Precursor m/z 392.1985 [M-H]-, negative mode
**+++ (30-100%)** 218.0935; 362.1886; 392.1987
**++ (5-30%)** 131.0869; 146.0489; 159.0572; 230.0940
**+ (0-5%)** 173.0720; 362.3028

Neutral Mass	393.2052
Formula	C23H27N3O3
Smiles	C(CC(=O)N1CCCC(CO)(c2ccccc2)C1)Cc1ccc2[nH]c(=O)[nH]c2c1
Instrument	Bruker timsTOF Pro 2
Collision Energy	20/40/60 eV combined
Ccs	191.9
